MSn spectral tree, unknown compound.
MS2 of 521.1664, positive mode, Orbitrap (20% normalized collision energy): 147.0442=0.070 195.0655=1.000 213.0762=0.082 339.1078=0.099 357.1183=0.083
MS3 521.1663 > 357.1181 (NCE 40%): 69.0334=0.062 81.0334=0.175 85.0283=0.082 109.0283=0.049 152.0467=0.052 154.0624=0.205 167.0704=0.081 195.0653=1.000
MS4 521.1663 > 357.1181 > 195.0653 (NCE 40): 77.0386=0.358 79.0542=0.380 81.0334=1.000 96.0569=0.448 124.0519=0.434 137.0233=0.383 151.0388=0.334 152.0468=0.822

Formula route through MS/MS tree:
C25H29O12+ -(C9H8O3)-> C16H21O9+ -(C6H10O5)-> C10H11O4+
ADDUCT	[M+H]+
FORMULA	C25H28O12
SMILES	COc1cc(C(=O)OCC2OC(Oc3ccccc3C=CC(=O)O)C(O)C(O)C2O)cc(OC)c1OC
